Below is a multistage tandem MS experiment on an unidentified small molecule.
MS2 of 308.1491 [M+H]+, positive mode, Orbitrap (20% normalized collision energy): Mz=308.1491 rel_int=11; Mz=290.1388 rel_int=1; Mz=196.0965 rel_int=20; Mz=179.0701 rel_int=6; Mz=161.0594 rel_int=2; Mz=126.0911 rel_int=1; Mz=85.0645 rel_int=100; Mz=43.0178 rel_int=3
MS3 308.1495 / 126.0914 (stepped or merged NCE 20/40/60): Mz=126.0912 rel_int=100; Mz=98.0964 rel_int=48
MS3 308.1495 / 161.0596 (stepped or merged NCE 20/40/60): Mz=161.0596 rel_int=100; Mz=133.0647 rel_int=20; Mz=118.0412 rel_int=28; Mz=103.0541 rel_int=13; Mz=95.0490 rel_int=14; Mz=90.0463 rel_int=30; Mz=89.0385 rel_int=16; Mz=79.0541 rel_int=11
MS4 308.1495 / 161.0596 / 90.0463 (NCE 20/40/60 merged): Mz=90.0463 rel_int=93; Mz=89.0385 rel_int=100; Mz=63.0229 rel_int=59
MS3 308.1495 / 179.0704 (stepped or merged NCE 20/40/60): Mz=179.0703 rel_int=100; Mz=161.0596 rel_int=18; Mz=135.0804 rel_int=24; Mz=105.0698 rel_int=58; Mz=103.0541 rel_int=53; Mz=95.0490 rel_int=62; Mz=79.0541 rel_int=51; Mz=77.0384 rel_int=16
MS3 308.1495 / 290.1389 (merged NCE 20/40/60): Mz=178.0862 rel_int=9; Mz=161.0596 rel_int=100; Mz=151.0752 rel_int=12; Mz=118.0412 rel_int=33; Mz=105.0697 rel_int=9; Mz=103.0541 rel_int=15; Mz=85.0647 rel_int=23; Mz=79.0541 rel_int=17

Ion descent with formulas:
C16H22NO5+, minus C9H10O4 gives C7H12NO+
C16H22NO5+, minus C6H13NO3 gives C10H9O2+, minus C3H3O2 gives C7H6+
C16H22NO5+, minus C6H11NO2 gives C10H11O3+
C16H22NO5+, minus H2O gives C16H20NO4+
1. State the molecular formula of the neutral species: C16H21NO5
2. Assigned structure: COc1cc(C(=O)O)ccc1CCNC(=O)C1(C)CCCO1
3. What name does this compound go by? 3-methoxy-4-{2-[(2-methyloxolan-2-yl)formamido]ethyl}benzoic acid
